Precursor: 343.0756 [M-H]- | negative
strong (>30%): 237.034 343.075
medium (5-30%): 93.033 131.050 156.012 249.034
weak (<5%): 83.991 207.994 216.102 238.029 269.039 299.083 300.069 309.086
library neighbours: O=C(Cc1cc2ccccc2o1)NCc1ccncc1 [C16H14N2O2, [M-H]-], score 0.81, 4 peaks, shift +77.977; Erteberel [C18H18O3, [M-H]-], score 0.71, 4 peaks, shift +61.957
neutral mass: 344.0831
candidate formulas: C17H16N2O4S (-0.6 ppm), C10H11ClF2N10 (+1.2 ppm), C11H18ClF5O4 (+4.4 ppm), C14H14F6O3 (-5.3 ppm), C12H22FO6PS (-8.7 ppm); 104 CHNOPSFCl formulas within 10 ppm
formula: C17H16N2O4S
neutral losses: CO2 (carbon dioxide) to 299.083
smiles: CCOC(=O)c1csc(CNC(=O)C2=Cc3ccccc3OC2)n1
name: ethyl 2-{[(2H-chromen-3-yl)formamido]methyl}-1,3-thiazole-4-carboxylate
instrument: Bruker timsTOF Pro 2
collision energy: 20 eV
ccs: 200.3
